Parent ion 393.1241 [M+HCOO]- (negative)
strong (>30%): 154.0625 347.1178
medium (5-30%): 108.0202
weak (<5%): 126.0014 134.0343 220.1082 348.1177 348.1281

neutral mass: 348.1256
formula: C16H20N4O3S
fragments: 347.1178 C16H19N4O3S-, 154.0625 C6H8N3O2-, 108.0202 C4H2N3O-
smiles: CCOC(=O)c1c[nH]n(C2CCN(C(=O)c3ccsc3)CC2)c1=N
instrument: Bruker timsTOF Pro 2
collision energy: 20/40/60 eV combined
ccs: 280.1
